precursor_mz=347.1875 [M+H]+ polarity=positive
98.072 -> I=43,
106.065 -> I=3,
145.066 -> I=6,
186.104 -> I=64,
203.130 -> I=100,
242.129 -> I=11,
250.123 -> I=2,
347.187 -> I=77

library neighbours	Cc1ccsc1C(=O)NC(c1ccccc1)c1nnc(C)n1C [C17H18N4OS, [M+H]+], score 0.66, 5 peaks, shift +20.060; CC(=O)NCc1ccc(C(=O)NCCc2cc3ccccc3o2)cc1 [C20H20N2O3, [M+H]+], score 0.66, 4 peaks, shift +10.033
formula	C21H22N4O
smiles	Cc1nnc(C(NC(=O)C2CC2c2ccccc2)c2ccccc2)n1C
name	N-[(4,5-dimethyl-4H-1,2,4-triazol-3-yl)(phenyl)methyl]-2-phenylcyclopropane-1-carboxamide
instrument	Bruker timsTOF Pro 2
collision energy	20 eV
ccs	191.6
